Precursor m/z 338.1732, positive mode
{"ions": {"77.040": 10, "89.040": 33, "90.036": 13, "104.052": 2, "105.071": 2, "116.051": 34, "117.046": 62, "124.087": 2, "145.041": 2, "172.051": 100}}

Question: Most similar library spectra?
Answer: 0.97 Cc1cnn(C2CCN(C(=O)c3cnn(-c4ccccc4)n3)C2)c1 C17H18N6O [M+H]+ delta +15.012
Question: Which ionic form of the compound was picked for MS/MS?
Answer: [M+H]+
Question: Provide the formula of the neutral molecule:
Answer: C17H19N7O
Question: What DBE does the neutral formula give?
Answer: 12
Question: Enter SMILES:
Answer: CC(C)c1nnc2n1CCN(C(=O)c1cnn(-c3ccccc3)n1)C2
Question: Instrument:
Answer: Bruker timsTOF Pro 2
Question: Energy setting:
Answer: 60 eV
Question: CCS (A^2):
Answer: 187.2
